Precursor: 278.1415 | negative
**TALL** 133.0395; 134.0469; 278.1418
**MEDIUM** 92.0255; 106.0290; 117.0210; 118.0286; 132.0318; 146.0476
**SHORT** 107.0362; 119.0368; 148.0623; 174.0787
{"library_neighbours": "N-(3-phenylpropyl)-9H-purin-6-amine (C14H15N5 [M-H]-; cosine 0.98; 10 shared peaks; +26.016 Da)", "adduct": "[M-H]-", "neutral_mass": "279.1484", "candidate_formulas": "C13H26FNS2 (-1.1 ppm), C16H17N5 (+1.4 ppm), C8H21N7O2S (+3.7 ppm), C15H22ClN3 (-5.2 ppm), C12H23ClFN3O (-9.3 ppm); 15 CHNOPSFCl formulas within 10 ppm", "formula": "C16H17N5", "groups": "benzene ring; imidazole; pyrimidine", "smiles": "c1ccc2c(c1)CCC(CNc1ncnc3nc[nH]c13)C2", "name": "N-[(1,2,3,4-tetrahydronaphthalen-2-yl)methyl]-7H-purin-6-amine", "instrument": "Bruker timsTOF Pro 2", "collision_energy": "40 eV", "ccs": "173.2"}
